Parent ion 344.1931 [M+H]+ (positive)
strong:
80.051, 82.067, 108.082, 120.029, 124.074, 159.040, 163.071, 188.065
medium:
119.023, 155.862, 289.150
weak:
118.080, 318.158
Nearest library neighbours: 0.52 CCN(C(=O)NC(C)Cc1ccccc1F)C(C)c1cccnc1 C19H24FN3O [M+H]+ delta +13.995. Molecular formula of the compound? C17H24F3N3O. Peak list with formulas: 159.040 C8H6F3+, 124.074 C7H10NO+, 82.067 C5H8N+. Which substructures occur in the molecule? amide; secondary amine; tertiary amine; benzene ring; piperidine; trifluoromethyl. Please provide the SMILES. c1(C2C(CNC(=O)CNC)CCCN2C)ccc(C(F)(F)F)cc1. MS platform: Bruker timsTOF Pro 2. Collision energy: 60 eV. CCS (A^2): 199.6.
